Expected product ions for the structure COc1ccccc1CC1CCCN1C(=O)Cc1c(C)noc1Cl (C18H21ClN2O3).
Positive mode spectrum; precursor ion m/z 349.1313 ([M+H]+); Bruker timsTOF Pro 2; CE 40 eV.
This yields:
70.065 3 C4H8N+
75.995 3 C2H3ClN+
84.081 4 C5H10N+
91.054 68 C7H7+
93.070 13 C7H9+
102.011 2 C4H5ClN+
111.056 2 C5H7N2O+
121.065 100 C8H9O+
123.056 4 C6H7N2O+
130.006 10 C5H5ClNO+
133.065 2 C9H9O+
143.086 5 C11H11+
146.073 3
147.081 9 C10H11O+
158.000 3 C6H5ClNO2+
160.089 6
175.113 19 C12H15O+
192.139 12 C12H18NO+
CCS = 175.6
